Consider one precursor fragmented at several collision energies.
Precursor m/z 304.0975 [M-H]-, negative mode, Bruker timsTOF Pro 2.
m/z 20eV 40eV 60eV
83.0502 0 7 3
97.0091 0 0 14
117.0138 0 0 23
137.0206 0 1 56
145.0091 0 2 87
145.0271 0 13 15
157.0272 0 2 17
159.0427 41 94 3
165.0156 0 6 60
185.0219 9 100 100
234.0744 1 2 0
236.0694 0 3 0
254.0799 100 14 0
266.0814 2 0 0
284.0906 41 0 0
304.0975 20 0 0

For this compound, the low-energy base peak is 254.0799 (C13H11F3NO-) and the high-energy base peak is 185.0219 (C9H4F3O-).
Fragments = 284.0906 C14H13F3NO2-, 254.0799 C13H11F3NO-, 185.0219 C9H4F3O-, 165.0156 C9H3F2O-, 159.0427 C8H6F3-, 157.0272 C8H4F3-, 145.0271 C7H4F3-, 145.0091 C9H2FO-
Formula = C14H15F4NO2
Smiles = O=C(Cc1ccc(C(F)(F)F)cc1)N1CC(F)CC1CO
